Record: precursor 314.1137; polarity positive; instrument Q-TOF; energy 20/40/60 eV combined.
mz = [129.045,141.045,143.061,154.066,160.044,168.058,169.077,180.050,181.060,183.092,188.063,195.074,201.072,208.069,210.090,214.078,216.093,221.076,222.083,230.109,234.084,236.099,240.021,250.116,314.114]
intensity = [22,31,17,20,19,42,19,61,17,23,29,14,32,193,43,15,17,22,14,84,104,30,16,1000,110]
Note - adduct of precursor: [M+H]+
Neutral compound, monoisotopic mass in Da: 313.1060
Molecular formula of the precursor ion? C14H18F2N3OS+
Give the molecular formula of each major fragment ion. 250.116 C13H14F2N3+, 234.084 C12H10F2N3+, 208.069 C10H8F2N3+
Identify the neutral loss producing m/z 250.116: CH4OS
Deduce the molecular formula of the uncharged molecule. C14H17F2N3OS
Which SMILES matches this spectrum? CC(CS(C)=O)N(C)c1nc(C(F)F)nc2ccccc12
Compound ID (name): 2-(difluoromethyl)-N-(1-methanesulfinylpropan-2-yl)-N-methylquinazolin-4-amine
